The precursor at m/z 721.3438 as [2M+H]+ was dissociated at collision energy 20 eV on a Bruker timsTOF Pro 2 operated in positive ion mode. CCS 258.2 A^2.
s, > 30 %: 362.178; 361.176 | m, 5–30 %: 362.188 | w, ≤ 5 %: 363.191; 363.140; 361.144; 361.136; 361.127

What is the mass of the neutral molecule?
360.1685
Which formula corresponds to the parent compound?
C19H24N2O5
Peak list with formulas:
361.176 C19H25N2O5+
